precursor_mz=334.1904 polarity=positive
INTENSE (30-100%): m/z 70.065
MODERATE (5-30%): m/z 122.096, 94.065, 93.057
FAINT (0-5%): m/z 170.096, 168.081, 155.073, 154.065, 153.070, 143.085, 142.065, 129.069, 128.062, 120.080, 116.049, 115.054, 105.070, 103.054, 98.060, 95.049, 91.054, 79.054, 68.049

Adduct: [M+H]+. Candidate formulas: C21H23N3O (-3.0 ppm), C15H28ClN3O3 (+3.6 ppm), C13H25ClFN7 (-3.8 ppm), C14H28N3O4P (+4.1 ppm); 11 CHNOPSFCl formulas within 5 ppm. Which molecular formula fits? C21H23N3O. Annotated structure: c1cc(NC(=O)N2CCCC2C(C#N)c2ccccc2)ccc1CC. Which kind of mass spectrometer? Orbitrap ID-X. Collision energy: NCE 60.
